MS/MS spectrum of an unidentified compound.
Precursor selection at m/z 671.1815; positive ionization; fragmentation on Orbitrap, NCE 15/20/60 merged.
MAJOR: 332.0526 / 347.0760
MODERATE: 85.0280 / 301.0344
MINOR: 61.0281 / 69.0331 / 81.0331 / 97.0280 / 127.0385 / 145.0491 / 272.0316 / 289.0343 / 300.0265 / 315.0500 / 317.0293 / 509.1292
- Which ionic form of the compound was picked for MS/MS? [M+H]+
- Neutral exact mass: 670.1745
- Precursor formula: C29H35O18+
- Exercise: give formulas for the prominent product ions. 347.0760 C17H15O8+; 332.0526 C16H12O8+; 85.0280 C4H5O2+
- Formula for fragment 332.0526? C16H12O8+
- Seeing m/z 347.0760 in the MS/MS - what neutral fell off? C12H20O10
- Provide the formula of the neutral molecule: C29H34O18
- NP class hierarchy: Shikimates and Phenylpropanoids; Flavonoids; Flavonols
- Please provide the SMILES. Oc1ccc(-c2oc3c(OC)c(O)cc(O)c3c(=O)c2OC2OC(CO)C(O)C(O)C2OC2OC(CO)C(O)C(O)C2O)cc1OC
- What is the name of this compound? Limocitrin 3-O-sophoroside
